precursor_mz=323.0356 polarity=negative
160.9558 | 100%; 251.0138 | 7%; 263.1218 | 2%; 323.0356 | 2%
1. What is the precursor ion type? [M-H]-
2. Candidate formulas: C15H14Cl2N2O2 (-1.1 ppm), C9H15ClF2O8 (+1.6 ppm), C8H15F2O9P (+2.2 ppm), C19H10F2OS (+2.6 ppm); 51 CHNOPSFCl formulas within 5 ppm
3. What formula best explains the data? C15H14Cl2N2O2
4. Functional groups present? amide, benzene ring, pyridine, aryl chloride
5. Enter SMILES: CC(Oc1ccc(Cl)cc1Cl)C(=O)NCc1ccncc1
6. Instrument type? Orbitrap ID-X
7. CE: 20% (normalized)
